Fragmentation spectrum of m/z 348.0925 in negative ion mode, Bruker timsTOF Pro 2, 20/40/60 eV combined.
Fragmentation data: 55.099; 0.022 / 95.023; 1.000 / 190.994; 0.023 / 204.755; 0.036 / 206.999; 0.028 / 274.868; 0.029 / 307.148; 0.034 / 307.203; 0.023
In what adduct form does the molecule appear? [M-H]-. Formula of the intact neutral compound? C17H17ClFN3O2. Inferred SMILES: O=C(CCn1cnccc1=O)NC1CCCc2c(F)cc(Cl)cc21.
